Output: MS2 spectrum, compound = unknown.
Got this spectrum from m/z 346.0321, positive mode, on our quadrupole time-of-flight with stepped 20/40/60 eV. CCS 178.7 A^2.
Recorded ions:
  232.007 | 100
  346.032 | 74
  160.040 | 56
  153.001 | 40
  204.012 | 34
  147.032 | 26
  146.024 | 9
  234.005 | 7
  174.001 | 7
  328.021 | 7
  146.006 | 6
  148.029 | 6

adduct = [M+H]+
formula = C15H11N3O3S2
smiles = Cc1cnc(NC(=O)c2csc(-c3ccc4c(c3)OCO4)n2)s1
